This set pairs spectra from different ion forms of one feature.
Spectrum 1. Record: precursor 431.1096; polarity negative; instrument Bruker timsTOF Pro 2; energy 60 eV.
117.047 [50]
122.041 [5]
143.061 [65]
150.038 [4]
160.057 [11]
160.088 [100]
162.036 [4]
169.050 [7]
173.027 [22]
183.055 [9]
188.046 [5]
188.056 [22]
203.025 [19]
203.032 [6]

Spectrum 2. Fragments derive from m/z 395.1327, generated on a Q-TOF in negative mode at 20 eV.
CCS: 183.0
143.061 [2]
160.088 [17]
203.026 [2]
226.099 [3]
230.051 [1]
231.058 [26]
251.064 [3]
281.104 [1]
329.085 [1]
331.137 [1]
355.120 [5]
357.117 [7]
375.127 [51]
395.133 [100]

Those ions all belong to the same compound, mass 396.1402 from 431.1096 as [M+Cl]-, 396.1400 from 395.1327 as [M-H]-.
Formula: C21H18F2N4O2
Fragment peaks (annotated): from the [M-H]- precursor, 375.127 C21H16FN4O2-; 355.120 C21H15N4O2-; 231.058 C12H8FN2O2-; 160.088 C9H10N3-
Proposed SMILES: CC(NC(=O)CCc1ncc(-c2c(F)cccc2F)o1)c1nc2ccccc2[nH]1
Any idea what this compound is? N-[1-(1H-1,3-benzodiazol-2-yl)ethyl]-3-[5-(2,6-difluorophenyl)-1,3-oxazol-2-yl]propanamide
